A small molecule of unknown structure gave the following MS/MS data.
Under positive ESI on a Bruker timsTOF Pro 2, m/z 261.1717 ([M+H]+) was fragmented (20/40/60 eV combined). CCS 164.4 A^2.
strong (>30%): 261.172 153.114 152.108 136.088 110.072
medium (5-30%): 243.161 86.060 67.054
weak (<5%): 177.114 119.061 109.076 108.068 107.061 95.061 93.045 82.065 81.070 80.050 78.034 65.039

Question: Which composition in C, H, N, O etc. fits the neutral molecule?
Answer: C14H20N4O
Question: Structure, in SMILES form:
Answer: Cc1ccc(NCCNC(=O)CC2C=CCC2)nn1
